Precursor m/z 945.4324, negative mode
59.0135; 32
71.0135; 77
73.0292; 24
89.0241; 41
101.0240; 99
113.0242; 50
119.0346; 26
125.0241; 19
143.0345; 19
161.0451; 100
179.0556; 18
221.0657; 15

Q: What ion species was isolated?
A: [M+HCOO]-
Q: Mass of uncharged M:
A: 900.4355
Q: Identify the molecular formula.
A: C44H68O19
Q: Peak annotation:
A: 161.0451 C6H9O5-, 101.0240 C4H5O3-, 71.0135 C3H3O2-
Q: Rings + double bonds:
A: 11
Q: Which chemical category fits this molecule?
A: Steroids and steroid derivatives / Steroid lactones
Q: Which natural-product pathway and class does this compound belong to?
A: Terpenoids; Steroids; Cardenolides
Q: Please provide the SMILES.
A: COC1CC(OC2CCC3(C)C(CCC4C3CCC3(C)C(C5=CC(=O)OC5)C(OC(C)=O)CC43O)C2)OC(C)C1OC1OC(COC2OC(CO)C(O)C(O)C2O)C(O)C(O)C1O
Q: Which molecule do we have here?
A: challenge-055
Q: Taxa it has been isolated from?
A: Nerium oleander
Q: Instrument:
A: Orbitrap ID-X
Q: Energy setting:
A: 30% (normalized)
